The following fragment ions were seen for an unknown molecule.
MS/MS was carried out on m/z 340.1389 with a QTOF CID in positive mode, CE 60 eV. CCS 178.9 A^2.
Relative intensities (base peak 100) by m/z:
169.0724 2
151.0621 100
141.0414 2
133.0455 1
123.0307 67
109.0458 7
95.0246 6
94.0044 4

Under [M+H]+, neutral M equals 340.1389 - 1.0073 = 339.1316 Da.
Accurate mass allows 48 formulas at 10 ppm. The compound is C15H16F3N5O (+2.7 ppm, 9 rings plus double bonds).
Can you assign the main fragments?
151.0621 C6H7N4O+, loss of C9H10F3N
123.0307 C4H3N4O+, loss of C11H14F3N
94.0044 C3N3O+, loss of C12H17F3N2
Suggested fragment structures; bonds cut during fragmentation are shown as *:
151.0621 *C(=O)c1nc2n(n1)CCCN2
Record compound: N-(1,1,1-trifluoro-3-phenylpropan-2-yl)-4H,5H,6H,7H-[1,2,4]triazolo[1,5-a]pyrimidine-2-carboxamide [C15H16F3N5O] N(C(=O)c1nc2n(n1)CCCN2)C(Cc1ccccc1)C(F)(F)F
